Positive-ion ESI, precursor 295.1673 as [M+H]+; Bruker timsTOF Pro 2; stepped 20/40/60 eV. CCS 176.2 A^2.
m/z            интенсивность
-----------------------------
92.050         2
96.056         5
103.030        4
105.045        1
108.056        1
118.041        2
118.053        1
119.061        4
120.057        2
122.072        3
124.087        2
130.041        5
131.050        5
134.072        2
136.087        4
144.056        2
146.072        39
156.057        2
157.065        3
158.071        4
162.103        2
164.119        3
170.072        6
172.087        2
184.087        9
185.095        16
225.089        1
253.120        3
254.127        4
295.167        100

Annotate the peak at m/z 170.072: C10H8N3+
Which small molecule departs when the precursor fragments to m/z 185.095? C5H8N3
Which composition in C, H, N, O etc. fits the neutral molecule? C16H18N6
Substructure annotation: aniline nitrogen, nitrile, pyridine, piperidine
Structure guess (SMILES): c1(C#N)ccc(N2CCCC(c3nncn3C3CC3)C2)cn1
Exam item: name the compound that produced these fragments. 5-[3-(4-cyclopropyl-4H-1,2,4-triazol-3-yl)piperidin-1-yl]pyridine-2-carbonitrile
